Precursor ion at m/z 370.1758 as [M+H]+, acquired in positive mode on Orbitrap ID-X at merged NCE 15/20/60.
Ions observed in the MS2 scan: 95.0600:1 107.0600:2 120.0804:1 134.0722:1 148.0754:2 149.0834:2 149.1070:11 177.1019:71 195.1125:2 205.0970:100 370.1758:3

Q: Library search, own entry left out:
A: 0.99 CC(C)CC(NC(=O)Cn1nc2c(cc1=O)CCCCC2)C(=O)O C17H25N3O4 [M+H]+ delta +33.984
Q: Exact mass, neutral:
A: 369.1689
Q: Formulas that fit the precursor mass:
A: C18H25F2N3OS (-0.3 ppm), C20H23N3O4 (-0.9 ppm), C20H26ClF2NO (+3.9 ppm), C13H20F5N7 (-4.1 ppm); 32 CHNOPSFCl formulas within 5 ppm
Q: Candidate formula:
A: C20H23N3O4
Q: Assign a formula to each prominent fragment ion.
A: 205.0970 C11H13N2O2+, 177.1019 C10H13N2O+, 149.1070 C9H13N2+
Q: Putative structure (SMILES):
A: O=C(Cn1nc2c(cc1=O)CCCCC2)NC(Cc1ccccc1)C(=O)O
